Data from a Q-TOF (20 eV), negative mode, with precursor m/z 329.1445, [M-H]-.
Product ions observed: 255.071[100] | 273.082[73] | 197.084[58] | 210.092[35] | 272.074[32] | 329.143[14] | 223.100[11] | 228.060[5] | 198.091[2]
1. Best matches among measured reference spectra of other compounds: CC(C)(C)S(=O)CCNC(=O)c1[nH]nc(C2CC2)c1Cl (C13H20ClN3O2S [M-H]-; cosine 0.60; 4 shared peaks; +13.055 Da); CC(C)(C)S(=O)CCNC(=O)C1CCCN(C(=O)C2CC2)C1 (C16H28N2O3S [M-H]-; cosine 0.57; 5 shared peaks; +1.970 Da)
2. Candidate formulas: C17H22N4OS (+1.0 ppm), C15H27N2O2PS (-4.0 ppm), C19H20F2N2O (-7.9 ppm), C10H27N4O4PS (+8.2 ppm); 47 CHNOPSFCl formulas within 10 ppm
3. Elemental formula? C17H22N4OS
4. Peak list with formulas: 273.082 C13H13N4OS-, 272.074 C13H12N4OS-, 255.071 C13H11N4S-, 223.100 C13H11N4-, 197.084 C11H9N4-
5. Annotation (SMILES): C(CNc1nc2cc(C)nn2c2ccccc12)S(=O)C(C)(C)C
6. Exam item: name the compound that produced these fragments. 2-methyl-N-[2-(2-methylpropane-2-sulfinyl)ethyl]pyrazolo[1,5-a]quinazolin-5-amine
